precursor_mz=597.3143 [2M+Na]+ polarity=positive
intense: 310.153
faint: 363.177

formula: C16H21N3O2
rdbe: 8
instrument: Bruker timsTOF Pro 2
collision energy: 40 eV
ccs: 247.1
